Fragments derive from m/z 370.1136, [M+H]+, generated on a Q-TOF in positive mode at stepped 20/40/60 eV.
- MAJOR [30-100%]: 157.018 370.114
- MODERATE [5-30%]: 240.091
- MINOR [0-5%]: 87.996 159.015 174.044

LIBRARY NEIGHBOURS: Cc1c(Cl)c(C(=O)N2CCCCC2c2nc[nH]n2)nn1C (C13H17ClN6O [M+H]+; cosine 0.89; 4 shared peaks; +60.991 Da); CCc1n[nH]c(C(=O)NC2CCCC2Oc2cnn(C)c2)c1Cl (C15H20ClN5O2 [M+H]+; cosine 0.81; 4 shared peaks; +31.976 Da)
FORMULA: C17H18ClF2N3O2
GROUPS: amide, benzene ring, pyrazole, aryl fluoride, aryl chloride
SMILES: Cc1c(Cl)c(C(=O)NC2CCCC2Oc2cc(F)cc(F)c2)nn1C
